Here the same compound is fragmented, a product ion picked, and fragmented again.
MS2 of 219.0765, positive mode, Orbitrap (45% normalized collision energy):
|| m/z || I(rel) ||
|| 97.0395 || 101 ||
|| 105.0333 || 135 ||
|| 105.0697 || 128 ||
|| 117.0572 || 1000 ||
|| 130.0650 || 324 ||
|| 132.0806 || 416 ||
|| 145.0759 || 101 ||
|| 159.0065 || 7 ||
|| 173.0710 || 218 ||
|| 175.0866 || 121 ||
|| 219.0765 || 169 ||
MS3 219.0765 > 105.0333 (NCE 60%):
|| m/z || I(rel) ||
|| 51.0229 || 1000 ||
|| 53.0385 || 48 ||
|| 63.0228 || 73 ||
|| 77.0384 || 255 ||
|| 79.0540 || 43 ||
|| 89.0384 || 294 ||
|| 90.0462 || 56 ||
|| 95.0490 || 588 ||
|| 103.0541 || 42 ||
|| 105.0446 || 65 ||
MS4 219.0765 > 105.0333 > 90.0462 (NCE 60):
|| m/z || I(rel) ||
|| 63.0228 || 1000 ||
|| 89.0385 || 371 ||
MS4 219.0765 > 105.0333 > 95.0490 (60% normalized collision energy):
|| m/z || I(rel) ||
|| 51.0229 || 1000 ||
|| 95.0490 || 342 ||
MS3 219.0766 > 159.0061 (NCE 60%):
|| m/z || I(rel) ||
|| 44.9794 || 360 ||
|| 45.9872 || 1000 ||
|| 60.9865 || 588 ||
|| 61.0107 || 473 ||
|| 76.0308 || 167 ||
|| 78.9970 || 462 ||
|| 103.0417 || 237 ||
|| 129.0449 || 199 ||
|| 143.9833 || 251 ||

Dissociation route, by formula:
C11H11N2O3+ -(C4H6N2O2)-> C7H5O+
Ion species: [M+H]+. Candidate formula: C11H10N2O3. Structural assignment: Cc1c[nH]c(=O)n1-c1ccc(C(=O)O)cc1.
